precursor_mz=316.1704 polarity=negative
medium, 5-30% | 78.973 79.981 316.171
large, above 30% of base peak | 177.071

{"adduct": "[M-H]-", "formula": "C14H27N3O3S", "smiles": "N1(C(=O)NCC2CCC(C)C2)CCC(CS(N)(=O)=O)CC1", "instrument": "Bruker timsTOF Pro 2", "collision_energy": "stepped 20/40/60 eV", "ccs": "186.2"}
